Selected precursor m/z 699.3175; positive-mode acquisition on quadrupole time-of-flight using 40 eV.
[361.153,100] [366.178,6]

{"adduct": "[2M+Na]+", "formula": "C20H22N2O3"}
